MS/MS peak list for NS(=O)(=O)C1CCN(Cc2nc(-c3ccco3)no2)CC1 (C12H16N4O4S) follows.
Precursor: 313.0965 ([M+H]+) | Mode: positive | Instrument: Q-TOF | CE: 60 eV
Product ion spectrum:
80.050	6	C5H6N+
82.066	41	C5H8N+
84.082	43	C5H10N+
96.082	100	C6H10N+
97.090	83	C6H11N+
134.027	8	C4H8NO2S+
148.044	10	C5H10NO2S+
177.070	38	C6H13N2O2S+
Collision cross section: 171.7
